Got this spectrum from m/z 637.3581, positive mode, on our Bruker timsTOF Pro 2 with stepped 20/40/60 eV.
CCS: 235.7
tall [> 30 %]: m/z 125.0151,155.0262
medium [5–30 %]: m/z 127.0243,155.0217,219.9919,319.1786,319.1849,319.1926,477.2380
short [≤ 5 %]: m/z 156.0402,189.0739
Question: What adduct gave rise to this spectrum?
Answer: [2M+H]+
Question: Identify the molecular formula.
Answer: C18H23FN2O2
Question: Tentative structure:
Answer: CCC(CC)c1cc(CNC(=O)CCc2ccc(F)cc2)on1
